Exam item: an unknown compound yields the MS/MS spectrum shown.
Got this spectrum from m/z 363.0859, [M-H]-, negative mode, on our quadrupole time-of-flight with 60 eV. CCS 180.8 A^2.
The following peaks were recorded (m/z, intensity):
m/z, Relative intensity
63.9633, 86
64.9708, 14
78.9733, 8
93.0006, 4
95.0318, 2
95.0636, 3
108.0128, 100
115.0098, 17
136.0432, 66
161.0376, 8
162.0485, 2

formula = C14H21FN2O4S2
groups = sulfonamide, benzene ring, piperidine, aryl fluoride
smiles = CCS(=O)(=O)N1CCC(NS(=O)(=O)Cc2ccc(F)cc2)CC1
